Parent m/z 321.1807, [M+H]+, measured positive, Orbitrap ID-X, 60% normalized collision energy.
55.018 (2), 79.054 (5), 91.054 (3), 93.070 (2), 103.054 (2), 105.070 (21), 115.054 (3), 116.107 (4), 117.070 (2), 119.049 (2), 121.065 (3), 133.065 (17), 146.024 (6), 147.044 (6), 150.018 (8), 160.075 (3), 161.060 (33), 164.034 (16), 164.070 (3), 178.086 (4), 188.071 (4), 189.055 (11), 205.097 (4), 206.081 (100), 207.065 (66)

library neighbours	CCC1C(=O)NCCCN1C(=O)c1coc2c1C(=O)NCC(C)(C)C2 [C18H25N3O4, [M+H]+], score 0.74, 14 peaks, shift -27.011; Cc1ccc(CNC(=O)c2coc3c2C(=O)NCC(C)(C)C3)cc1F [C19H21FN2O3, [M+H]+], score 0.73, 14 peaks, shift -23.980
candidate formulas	C17H24N2O4 (-0.6 ppm), C12H25ClN6O2 (+2.1 ppm), C12H24F4N2O3 (+3.5 ppm), C10H21F5N6 (-4.3 ppm), C8H23F3N8S (+4.9 ppm); 14 CHNOPSFCl formulas within 5 ppm
formula	C17H24N2O4
fragments	207.065 C11H11O4+, 206.081 C11H12NO3+, 161.060 C10H9O2+, 133.065 C9H9O+, 105.070 C8H9+
groups	amide, lactam, furan
smiles	CC1CCOCCN1C(=O)c1coc2c1C(=O)NCC(C)(C)C2
